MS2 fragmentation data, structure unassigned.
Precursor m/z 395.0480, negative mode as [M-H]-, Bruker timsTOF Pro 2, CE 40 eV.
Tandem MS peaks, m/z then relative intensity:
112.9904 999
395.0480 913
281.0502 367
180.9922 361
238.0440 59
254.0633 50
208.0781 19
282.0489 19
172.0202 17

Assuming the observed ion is [M-H]-, M is 395.0480 + 1.0073 = 396.0553 Da.
Formula: C18H13ClN6OS, -1.8 ppm, RDBE 15 (one of 232 candidates at 10 ppm).
Fragment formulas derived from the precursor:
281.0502 C14H9N4OS-, loss of C4H3ClN2
238.0440 C13H8N3S-, loss of C5H4ClN3O
112.9904 C4H2ClN2-, loss of C14H10N4OS
Fragmentation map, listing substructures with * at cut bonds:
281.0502 *C(=O)Nc1nc(-c2ccccc2)c(-c2nccn2C)s1
238.0440 *c1nc(-c2ccccc2)c(-c2nccn2C)s1
112.9904 *c1ncncc1Cl
Top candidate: 5-chloro-N-[5-(1-methyl-1H-imidazol-2-yl)-4-phenyl-1,3-thiazol-2-yl]pyrimidine-4-carboxamide, C18H13ClN6OS, SMILES Cn1ccnc1-c1sc(NC(=O)c2ncncc2Cl)nc1-c1ccccc1
Remember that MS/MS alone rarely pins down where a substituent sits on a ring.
